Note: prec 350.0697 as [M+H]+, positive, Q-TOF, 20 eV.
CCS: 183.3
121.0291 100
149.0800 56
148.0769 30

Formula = C16H15NO6S
Precursor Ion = C16H16NO6S+
Smiles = O=C(O)c1ccc(CCNS(=O)(=O)c2ccc3c(c2)OCO3)cc1
